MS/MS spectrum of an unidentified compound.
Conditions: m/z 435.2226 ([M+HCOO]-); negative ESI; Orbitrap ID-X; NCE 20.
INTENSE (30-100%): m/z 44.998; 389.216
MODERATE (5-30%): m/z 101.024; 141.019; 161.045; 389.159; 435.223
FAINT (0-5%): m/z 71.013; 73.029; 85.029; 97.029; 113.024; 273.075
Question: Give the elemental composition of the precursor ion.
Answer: C20H35O10-
Question: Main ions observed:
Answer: 389.216 C19H33O8-; 161.045 C6H9O5-; 141.019 C6H5O4-; 113.024 C5H5O3-; 101.024 C4H5O3-; 97.029 C5H5O2-; 71.013 C3H3O2-; 44.998 CHO2-
Question: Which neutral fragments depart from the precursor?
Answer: CH2O2 (formic acid from the adduct) to 389.216
Question: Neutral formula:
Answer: C19H34O8
Question: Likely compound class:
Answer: Terpene glycosides
Question: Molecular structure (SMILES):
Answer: CC(O)C=CC1C(C)C(OC2OC(CO)C(O)C(O)C2O)C(O)CC1(C)C
